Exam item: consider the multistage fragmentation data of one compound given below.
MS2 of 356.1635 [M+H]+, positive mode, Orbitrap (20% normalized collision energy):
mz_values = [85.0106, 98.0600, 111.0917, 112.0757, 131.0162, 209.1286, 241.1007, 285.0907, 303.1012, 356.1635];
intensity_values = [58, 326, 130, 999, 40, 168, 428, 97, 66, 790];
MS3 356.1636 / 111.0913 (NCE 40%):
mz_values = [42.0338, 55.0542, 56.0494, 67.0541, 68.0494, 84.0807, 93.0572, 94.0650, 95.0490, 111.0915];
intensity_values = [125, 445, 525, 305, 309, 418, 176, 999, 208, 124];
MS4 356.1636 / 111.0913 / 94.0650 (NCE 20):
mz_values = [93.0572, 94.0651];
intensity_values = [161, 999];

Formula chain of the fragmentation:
C16H26N3O4S+, minus C10H15NO4S gives C6H11N2+, minus H3N gives C6H8N+
FORMULA	C16H25N3O4S
SMILES	C1CC(C(=O)NC2CSC(C(=O)O)C2)CCN1C(=O)N1CCCC1
